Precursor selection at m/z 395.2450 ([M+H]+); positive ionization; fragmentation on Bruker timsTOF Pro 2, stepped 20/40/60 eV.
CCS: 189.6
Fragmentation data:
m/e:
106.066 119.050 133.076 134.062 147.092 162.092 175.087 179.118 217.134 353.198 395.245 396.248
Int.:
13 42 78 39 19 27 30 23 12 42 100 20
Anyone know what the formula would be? C23H30N4O2. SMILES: N(Cc1cccc(C(=O)N(C)C)c1)C(=O)C1C2CCC1(c1ccnn1C(C)C)C2. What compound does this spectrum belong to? N-{[3-(dimethylcarbamoyl)phenyl]methyl}-1-[1-(propan-2-yl)-1H-pyrazol-5-yl]bicyclo[2.1.1]hexane-5-carboxamide.
